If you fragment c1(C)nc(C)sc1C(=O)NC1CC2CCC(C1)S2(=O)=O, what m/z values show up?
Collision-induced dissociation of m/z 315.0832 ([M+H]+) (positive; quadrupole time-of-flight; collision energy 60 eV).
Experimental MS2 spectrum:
strong (>30%): 73.011 114.037
medium (5-30%): 70.995 112.022 113.030 116.033 140.017 157.043
weak (<5%): 75.007 77.039 91.054 93.070
